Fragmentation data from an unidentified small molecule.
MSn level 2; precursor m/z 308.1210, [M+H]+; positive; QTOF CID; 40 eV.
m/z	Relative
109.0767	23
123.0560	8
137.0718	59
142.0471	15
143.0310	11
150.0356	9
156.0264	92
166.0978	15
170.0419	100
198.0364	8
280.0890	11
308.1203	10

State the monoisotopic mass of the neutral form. 307.1132
What's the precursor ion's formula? C15H16F2N3O2+
Main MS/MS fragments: 280.0890 C13H12F2N3O2+, 198.0364 C9H6F2NO2+, 170.0419 C8H6F2NO+, 166.0978 C8H12N3O+, 156.0264 C7H4F2NO+, 143.0310 C7H5F2O+, 142.0471 C7H6F2N+
Assignment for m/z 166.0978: C8H12N3O+
Losses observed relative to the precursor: C2H4 (ethylene) to 280.0890
Formula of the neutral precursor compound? C15H15F2N3O2
Ring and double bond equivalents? 9
Which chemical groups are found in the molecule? amide; benzene ring; pyrazole; aryl fluoride
What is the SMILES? CCc1cc(C(=O)N2CCOc3c(F)ccc(F)c32)n(C)n1
